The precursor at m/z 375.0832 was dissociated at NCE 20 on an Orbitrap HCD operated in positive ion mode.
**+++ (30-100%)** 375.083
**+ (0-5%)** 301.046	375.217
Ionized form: [M+H]+. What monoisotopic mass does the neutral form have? 374.0757. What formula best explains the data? C15H14ClF3N4O2. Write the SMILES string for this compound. Clc1c(C)[nH]c2c(N3CCOC(CO)C3)c(C#N)c(C(F)(F)F)nc12.
